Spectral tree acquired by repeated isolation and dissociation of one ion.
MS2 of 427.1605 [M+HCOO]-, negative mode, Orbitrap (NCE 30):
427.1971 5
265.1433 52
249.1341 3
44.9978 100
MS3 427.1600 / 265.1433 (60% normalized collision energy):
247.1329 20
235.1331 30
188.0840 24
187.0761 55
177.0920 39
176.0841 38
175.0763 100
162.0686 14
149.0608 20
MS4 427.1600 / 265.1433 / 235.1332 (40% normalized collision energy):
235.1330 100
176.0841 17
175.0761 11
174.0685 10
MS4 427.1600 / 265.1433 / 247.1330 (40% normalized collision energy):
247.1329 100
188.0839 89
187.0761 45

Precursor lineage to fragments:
C20H27O10-, minus C5H6O6 gives C15H21O4-, minus CH2O gives C14H19O3-
C20H27O10-, minus C5H6O6 gives C15H21O4-, minus H2O gives C15H19O3-
Question: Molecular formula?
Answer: C19H26O8
Question: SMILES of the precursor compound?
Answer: CC(=O)OCC12CC(OC(C)=O)C(C)=CC1OC1C(O)C(O)C2(C)C12CO2
